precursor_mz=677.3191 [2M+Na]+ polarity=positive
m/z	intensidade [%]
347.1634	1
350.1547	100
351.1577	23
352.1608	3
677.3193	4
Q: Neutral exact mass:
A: 327.1646
Q: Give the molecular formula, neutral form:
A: C17H23F2NO3
Q: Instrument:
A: Bruker timsTOF Pro 2
Q: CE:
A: 20 eV
Q: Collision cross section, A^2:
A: 251.5
